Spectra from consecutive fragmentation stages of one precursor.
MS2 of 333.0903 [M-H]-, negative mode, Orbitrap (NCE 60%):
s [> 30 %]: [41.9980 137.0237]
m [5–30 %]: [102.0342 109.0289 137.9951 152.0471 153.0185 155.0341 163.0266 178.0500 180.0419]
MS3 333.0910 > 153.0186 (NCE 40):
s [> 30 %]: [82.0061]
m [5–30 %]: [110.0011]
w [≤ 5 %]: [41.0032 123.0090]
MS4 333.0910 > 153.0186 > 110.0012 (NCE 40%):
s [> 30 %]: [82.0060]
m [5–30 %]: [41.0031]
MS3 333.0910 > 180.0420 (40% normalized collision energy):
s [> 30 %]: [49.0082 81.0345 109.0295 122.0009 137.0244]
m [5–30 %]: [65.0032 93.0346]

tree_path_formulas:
C16H17N2O4S- -(C7H9N2S)-> C9H8O4-
Formula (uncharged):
C16H18N2O4S
Annotated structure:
COc1cc(C(=O)NN=Cc2ccsc2C)cc(OC)c1OC
So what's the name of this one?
3,4,5-trimethoxy-N'-[(2-methyl-3-thienyl)methylene]benzohydrazide
